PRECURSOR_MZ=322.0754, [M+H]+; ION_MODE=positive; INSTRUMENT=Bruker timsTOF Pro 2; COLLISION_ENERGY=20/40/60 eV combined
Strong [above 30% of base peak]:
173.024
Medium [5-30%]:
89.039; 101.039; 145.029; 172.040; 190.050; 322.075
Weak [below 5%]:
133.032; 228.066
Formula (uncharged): C15H15NO5S
Candidate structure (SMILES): CC1(NC(=O)c2cc3ccccc3oc2=O)CCS(=O)(=O)C1
